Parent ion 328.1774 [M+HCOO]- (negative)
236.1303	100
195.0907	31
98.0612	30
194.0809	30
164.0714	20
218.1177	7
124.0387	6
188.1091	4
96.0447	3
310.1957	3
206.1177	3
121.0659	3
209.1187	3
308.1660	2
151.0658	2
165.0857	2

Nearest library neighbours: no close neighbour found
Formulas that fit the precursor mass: C16H21N5 (-1.8 ppm), C15H25NO4 (+3.0 ppm), C13H27F2NOS (+3.7 ppm), C10H26ClN5O2 (+6.0 ppm); 12 CHNOPSFCl formulas within 10 ppm
Which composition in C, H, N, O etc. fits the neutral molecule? C15H25NO4
Propose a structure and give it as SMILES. CCOC1CC(O)(CNC(=O)C2CC23CCOCC3)C1
Which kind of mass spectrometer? Bruker timsTOF Pro 2
Energy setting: 40 eV
Collision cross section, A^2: 181.7
